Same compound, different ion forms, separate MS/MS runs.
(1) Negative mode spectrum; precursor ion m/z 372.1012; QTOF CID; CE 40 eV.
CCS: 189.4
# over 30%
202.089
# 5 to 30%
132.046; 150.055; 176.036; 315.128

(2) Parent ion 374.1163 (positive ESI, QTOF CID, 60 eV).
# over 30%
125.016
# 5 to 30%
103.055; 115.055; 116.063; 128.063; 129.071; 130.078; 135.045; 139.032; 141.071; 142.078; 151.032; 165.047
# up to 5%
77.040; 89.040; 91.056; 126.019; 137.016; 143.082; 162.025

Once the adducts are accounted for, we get 373.1085 from 372.1012 as [M-H]-, 373.1090 from 374.1163 as [M+H]+.
Chemical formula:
C20H20ClNO4
Which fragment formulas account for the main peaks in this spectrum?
from the [M-H]- precursor, 202.089 C12H12NO2-; 176.036 C9H6NO3-; 150.055 C8H8NO2-; 132.046 C8H6NO-
Annotated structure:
O=C(O)c1cccc(CNC(=O)C2(c3ccccc3Cl)CCOCC2)c1
